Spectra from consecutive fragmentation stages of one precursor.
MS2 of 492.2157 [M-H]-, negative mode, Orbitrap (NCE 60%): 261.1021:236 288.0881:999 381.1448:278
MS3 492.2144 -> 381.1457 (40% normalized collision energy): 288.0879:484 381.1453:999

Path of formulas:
C28H26N7O2- -(C6H9NO)-> C22H17N6O-
formula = C28H27N7O2
smiles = CN(C)CC=CC(=O)Nc1cccc(C(=O)Nc2ccc(Nc3nccc(-c4cccnc4)n3)cc2)c1
name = JNK-IN-7
